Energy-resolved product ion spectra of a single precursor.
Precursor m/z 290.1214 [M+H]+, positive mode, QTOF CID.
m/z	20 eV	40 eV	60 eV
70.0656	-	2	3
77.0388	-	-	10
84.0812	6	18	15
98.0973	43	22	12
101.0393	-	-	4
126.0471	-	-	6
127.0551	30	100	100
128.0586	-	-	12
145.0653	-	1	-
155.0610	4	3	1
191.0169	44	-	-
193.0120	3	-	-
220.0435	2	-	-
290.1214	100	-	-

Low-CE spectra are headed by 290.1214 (C16H20NO2S+); high-CE spectra are headed by 127.0551 (C10H7+).
Question: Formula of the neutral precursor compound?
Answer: C16H19NO2S
Question: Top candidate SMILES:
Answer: C1CCC(C)CN1S(=O)(=O)c1ccc2ccccc2c1
